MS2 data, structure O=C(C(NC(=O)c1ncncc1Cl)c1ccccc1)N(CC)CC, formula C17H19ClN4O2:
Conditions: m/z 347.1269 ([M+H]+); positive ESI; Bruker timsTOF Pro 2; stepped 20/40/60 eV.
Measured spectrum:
strong (>30%): 74.0966 [C4H12N+] 85.9793 112.9905 [C4H2ClN2+] 162.1282 [C11H16N+] 246.0437 [C12H9ClN3O+]
medium (5-30%): 79.0542 [C6H7+] 107.0492 134.0973 [C9H12N+] 140.9857 [C5H2ClN2O+]
CCS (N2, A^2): 180.4
